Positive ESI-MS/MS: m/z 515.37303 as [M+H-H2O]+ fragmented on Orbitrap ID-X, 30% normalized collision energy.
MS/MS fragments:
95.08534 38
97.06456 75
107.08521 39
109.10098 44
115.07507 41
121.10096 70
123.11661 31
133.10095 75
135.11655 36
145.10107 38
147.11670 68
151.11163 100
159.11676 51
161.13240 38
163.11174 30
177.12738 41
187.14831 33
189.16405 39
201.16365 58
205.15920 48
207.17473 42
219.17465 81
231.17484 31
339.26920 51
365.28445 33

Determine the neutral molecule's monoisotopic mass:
532.3764
Ion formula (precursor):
C32H51O5+
Chemical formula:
C32H52O6
Structural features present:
ester; ketone; alcohol; steroid-type tetracycle
What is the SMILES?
CC(=O)OC(C(O)CC(C)C1=C2CC(O)C3C4(C)CCC(=O)C(C)(C)C4CCC3(C)C2(C)CC1)C(C)(C)O
Library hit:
alisol A 24-acetate
